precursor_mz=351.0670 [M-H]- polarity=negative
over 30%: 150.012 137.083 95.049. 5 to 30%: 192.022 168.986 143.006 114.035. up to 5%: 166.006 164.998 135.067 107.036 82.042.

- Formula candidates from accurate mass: C15H14ClFN4O3 (+1.2 ppm), C11H15F3N6S2 (-2.5 ppm), C12H21Cl2F3N2S (-3.4 ppm), C16H9FN6O3 (+6.4 ppm); 132 CHNOPSFCl formulas within 10 ppm
- Determine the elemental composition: C15H14ClFN4O3
- Peak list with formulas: 168.986 C8H3ClFO-, 150.012 C8H5ClN-, 137.083 C6H9N4-
- Molecular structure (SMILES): c1(CC(=O)N2Cc3nnc(C)n3CC2C(=O)O)c(F)cccc1Cl
- MS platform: Bruker timsTOF Pro 2
- Collision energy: 60 eV
- CCS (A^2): 180.6
